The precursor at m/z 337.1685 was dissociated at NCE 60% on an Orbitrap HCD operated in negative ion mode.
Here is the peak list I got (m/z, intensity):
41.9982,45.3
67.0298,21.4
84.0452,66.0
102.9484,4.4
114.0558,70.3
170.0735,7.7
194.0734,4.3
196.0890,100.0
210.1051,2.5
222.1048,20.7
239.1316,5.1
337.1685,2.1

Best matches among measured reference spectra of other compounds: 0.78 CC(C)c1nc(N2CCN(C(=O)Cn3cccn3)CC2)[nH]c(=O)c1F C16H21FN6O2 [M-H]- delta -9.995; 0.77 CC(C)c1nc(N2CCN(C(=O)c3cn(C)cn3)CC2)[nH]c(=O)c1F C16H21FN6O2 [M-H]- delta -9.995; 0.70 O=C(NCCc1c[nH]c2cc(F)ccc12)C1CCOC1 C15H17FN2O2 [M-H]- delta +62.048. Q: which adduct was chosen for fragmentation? [M-H]-. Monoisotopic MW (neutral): 338.1754. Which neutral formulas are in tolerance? C18H27ClN2O2 (-1.0 ppm), C16H23FN4O3 (+1.1 ppm), C19H22N4O2 (+4.4 ppm); 17 CHNOPSFCl formulas within 5 ppm. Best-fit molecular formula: C16H23FN4O3. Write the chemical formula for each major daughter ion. 196.0890 C9H11FN3O-; 114.0558 C5H8NO2-; 84.0452 C4H6NO-. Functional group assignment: amide, piperazine, pyrimidine, aryl fluoride. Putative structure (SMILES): CC(C)c1nc(N2CCN(C(=O)C3CCOC3)CC2)[nH]c(=O)c1F.
